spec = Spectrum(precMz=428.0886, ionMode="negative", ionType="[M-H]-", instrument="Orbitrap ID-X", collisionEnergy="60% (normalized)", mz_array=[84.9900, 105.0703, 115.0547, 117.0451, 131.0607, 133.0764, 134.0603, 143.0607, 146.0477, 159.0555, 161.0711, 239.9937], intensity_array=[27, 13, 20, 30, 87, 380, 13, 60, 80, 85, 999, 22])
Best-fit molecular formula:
C18H18F3N3O4S
Top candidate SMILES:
c1(C)nn(CCNS(=O)(=O)c2ccc(OC(F)(F)F)cc2)c(C)c1-c1ccco1
